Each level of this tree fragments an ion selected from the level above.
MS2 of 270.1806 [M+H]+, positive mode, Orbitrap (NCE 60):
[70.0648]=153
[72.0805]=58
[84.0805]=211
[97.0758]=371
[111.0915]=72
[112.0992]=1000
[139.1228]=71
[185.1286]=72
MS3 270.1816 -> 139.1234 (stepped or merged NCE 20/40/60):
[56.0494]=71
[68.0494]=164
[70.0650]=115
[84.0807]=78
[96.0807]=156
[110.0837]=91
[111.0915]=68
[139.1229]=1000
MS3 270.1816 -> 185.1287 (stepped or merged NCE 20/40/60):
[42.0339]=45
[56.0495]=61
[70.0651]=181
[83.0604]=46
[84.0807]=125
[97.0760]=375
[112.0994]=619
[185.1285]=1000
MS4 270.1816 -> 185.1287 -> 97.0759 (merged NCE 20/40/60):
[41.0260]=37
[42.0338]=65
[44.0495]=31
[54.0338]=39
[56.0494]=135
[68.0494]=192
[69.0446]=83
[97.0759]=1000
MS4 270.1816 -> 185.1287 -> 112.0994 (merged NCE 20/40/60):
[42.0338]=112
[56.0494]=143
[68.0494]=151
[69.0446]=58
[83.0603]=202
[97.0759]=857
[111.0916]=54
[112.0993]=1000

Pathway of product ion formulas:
C13H24N3O3+ -(C5H9NO3)-> C8H15N2+
C13H24N3O3+ -(C4H7NO)-> C9H17N2O2+ -(C4H8O2)-> C5H9N2+
C13H24N3O3+ -(C4H7NO)-> C9H17N2O2+ -(C3H5O2)-> C6H12N2+
Formula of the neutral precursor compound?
C13H23N3O3
Molecular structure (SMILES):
C1CN(C(C)C(=O)O)CCN1C(C)C(=O)NC1CC1
